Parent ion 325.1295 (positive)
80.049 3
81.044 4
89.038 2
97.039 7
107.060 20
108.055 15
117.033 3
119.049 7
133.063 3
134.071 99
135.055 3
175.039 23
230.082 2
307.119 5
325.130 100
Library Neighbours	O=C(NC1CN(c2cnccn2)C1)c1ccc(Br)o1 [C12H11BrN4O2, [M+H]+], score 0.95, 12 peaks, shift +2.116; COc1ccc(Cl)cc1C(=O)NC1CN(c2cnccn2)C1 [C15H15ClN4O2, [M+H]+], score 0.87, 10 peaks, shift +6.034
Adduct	[M+H]+
Candidate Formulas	C17H16N4O3 (-0.1 ppm), C10H21F4N2O3P (-1.1 ppm), C10H16N10OS (-2.2 ppm), C11H17N8O2P (+3.1 ppm); 25 CHNOPSFCl formulas within 5 ppm
Formula	C17H16N4O3
Fragments	175.039 C10H7O3+, 134.071 C7H8N3+, 107.060 C6H7N2+
Name	7-methoxy-N-[1-(pyrazin-2-yl)azetidin-3-yl]-1-benzofuran-2-carboxamide
Smiles	COc1cccc2cc(C(=O)NC3CN(c4cnccn4)C3)oc12
Instrument	Orbitrap ID-X
Collision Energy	stepped or merged NCE 20/30/60
